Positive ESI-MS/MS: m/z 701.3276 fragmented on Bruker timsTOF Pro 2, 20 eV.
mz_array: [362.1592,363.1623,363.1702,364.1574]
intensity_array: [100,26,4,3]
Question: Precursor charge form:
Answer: [2M+Na]+
Question: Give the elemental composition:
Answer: C18H21N5O2
Question: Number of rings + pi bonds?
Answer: 11
